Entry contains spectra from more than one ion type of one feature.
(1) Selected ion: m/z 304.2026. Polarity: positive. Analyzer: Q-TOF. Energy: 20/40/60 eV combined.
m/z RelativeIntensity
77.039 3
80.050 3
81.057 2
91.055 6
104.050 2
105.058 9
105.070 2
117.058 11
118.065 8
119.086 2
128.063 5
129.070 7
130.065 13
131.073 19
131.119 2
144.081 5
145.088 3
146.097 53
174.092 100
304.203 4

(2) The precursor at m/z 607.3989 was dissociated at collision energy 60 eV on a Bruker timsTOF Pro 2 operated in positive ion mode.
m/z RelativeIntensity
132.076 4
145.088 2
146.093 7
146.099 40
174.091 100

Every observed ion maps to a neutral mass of 303.1953 from 304.2026 as [M+H]+; 303.1958 from 607.3989 as [2M+H]+.
Elemental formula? C17H25N3O2
What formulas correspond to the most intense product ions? from the [2M+H]+ precursor, 174.091 C11H12NO+
Structural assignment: CN(C)C1CN(C(=O)c2cc(C3CC3)[nH]c2C2CC2)CC1O
